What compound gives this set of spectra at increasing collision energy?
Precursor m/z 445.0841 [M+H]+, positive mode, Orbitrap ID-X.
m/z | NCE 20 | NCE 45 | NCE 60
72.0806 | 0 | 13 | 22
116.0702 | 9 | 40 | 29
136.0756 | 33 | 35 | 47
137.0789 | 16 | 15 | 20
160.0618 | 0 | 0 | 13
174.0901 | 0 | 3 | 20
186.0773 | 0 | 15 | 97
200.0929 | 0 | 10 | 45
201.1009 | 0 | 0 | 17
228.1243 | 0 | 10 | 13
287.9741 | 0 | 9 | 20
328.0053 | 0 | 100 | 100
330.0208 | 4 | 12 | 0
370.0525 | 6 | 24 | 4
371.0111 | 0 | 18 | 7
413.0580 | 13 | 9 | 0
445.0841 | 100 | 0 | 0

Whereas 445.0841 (C15H22IN6O2+) is the most intense fragment under gentle conditions, 328.0053 (C10H11IN5+) prevails under harsh ones.
Question: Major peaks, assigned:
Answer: 413.0580 C14H18IN6O+, 371.0111 C11H12IN6O+, 370.0525 C13H17IN5+, 328.0053 C10H11IN5+, 174.0901 C9H10N4+, 72.0806 C4H10N+
Question: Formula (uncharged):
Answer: C15H21IN6O2
Question: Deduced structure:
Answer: COC(=O)NC(C)CNc1nccc(-c2cn(C(C)C)nc2I)n1
